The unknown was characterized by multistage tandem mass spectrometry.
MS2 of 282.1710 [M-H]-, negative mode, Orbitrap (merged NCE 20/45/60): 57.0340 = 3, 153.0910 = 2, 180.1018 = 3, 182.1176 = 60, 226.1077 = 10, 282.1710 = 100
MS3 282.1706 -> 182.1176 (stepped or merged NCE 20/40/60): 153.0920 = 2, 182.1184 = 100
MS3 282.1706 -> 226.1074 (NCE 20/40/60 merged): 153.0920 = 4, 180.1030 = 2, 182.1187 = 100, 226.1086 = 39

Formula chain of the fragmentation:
C15H24NO4- -(C5H8O2)-> C10H16NO2-
C15H24NO4- -(C4H8)-> C11H16NO4-
formula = C15H25NO4
smiles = CC(C)(C)OC(=O)N1CC2(CCC(CC(=O)O)CC2)C1
